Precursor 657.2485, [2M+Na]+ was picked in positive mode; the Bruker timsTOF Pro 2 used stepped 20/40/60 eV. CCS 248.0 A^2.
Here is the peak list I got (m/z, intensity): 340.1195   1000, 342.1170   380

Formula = C17H20ClN3O
Precursor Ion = C34H40Cl2N6NaO2+
